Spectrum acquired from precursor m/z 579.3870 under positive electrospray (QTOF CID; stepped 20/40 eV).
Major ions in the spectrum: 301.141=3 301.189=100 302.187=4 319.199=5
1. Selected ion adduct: [2M+Na]+
2. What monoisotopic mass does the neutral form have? 278.1994
3. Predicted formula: C16H26N2O2
